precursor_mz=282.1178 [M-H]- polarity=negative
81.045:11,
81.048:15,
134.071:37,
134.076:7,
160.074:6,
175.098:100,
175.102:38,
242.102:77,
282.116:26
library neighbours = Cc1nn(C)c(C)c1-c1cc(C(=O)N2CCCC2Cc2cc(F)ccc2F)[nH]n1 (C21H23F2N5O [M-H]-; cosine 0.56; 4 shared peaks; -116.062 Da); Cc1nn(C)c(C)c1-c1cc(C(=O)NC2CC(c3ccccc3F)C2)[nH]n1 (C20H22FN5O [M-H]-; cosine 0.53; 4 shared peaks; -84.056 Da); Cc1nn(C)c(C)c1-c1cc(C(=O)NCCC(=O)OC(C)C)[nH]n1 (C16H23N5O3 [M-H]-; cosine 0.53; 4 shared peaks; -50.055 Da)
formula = C12H15F2N5O
fragments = 175.098 C9H11N4-, 134.071 C7H8N3-, 81.045 C4H5N2-
smiles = Cc1nn(C)c(-n2ccnc2C)c1C(=O)NCC(F)F
instrument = Bruker timsTOF Pro 2
collision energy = 20 eV
ccs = 161.4
